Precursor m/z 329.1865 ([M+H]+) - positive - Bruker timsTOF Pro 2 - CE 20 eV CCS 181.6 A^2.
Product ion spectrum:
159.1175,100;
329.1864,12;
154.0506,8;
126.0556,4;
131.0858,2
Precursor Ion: C19H25N2O3+
Fragments: 159.1175 C12H15+; 154.0506 C7H8NO3+; 126.0556 C6H8NO2+
Formula: C19H24N2O3
Rdbe: 9
Smiles: Cc1ccc2c(c1)CN(C(=O)COCc1cc(C)on1)C(C)(C)C2
